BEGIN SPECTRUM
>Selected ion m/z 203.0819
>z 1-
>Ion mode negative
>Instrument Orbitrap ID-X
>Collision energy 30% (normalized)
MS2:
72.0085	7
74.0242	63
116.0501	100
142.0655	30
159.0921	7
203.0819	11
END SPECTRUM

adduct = [M-H]-
neutral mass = 204.0899
fragments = 159.0921 C10H11N2-, 142.0655 C10H8N-, 116.0501 C8H6N-, 74.0242 C2H4NO2-, 72.0085 C2H2NO2-
formula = C11H12N2O2
rdbe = 7
smiles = NC(Cc1c[nH]c2ccccc12)C(=O)O
name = L-tryptophan
